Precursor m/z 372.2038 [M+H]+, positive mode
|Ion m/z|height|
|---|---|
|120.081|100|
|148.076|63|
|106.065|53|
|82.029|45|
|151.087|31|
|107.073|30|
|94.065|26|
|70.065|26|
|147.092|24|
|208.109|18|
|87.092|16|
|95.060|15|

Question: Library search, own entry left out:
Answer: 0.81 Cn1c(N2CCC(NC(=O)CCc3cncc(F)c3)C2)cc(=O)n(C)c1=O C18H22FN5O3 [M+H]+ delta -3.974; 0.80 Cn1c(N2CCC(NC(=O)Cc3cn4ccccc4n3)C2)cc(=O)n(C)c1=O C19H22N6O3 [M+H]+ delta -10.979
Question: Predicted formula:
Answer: C19H25N5O3
Question: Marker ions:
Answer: 70.065 = pyrrolinium (proline/pyrrolidine immonium)
Question: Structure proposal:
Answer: Cc1cncc(CCC(=O)NC2CCN(c3cc(=O)n(C)c(=O)n3C)C2)c1
Question: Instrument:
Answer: Bruker timsTOF Pro 2
Question: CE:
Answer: 60 eV
Question: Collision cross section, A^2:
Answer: 186.2
